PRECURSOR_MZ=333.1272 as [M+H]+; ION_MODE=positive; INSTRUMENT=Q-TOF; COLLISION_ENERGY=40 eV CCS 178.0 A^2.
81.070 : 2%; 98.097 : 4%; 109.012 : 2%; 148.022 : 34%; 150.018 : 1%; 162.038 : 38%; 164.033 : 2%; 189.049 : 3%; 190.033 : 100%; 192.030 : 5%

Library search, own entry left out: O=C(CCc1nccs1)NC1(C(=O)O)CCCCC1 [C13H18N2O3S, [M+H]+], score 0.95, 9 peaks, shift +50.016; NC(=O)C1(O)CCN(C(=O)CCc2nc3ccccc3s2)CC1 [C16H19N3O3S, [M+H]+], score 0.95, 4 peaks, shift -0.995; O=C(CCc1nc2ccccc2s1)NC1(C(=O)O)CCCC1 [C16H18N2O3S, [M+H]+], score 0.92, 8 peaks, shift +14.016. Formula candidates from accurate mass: C10H26ClN4O2PS (-1.0 ppm), C17H20N2O3S (+1.4 ppm), C10H14F6N6 (+4.5 ppm), C11H22F2N2O5S (-5.5 ppm), C14H21ClF4O2 (+9.9 ppm); 72 CHNOPSFCl formulas within 10 ppm. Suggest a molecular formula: C17H20N2O3S. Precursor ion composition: C17H21N2O3S+. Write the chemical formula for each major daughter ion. 190.033 C10H8NOS+, 162.038 C9H8NS+, 148.022 C8H6NS+. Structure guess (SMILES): O=C(CCc1nc2ccccc2s1)NC1(C(=O)O)CCCCC1.
